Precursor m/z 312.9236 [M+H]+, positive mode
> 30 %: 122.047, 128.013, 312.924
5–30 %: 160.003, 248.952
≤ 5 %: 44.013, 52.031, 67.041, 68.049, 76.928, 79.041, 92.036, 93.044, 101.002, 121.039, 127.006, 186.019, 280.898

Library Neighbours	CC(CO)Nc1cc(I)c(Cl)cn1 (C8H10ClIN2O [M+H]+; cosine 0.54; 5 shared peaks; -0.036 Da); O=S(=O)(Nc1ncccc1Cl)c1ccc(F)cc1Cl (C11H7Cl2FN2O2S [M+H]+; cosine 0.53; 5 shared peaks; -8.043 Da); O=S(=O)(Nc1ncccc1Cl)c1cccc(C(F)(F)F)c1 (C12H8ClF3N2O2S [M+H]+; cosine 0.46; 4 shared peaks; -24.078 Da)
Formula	C7H6ClIN2O2
Smiles	COC(=O)c1cc(N)nc(Cl)c1I
Instrument	Orbitrap ID-X
Collision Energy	merged NCE 20/45/60
